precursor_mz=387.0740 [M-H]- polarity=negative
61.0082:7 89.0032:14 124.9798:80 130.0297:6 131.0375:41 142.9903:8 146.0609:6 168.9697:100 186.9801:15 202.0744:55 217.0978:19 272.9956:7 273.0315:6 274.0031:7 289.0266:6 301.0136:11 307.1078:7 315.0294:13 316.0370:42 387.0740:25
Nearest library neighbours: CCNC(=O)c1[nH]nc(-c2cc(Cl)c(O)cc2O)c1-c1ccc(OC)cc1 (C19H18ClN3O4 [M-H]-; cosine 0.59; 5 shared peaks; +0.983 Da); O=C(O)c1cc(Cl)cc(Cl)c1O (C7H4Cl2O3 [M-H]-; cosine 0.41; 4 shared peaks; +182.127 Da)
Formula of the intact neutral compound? C19H17ClN2O5
Based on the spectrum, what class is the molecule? Benzenediols
Substructure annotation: amide, phenol, methoxy, benzene ring, aryl chloride
Candidate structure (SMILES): CCNC(=O)c1noc(-c2cc(Cl)c(O)cc2O)c1-c1ccc(OC)cc1
Which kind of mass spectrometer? Orbitrap ID-X, MSn scans merged into one pseudo-MS2
CE: merged NCE 20/30/40/60
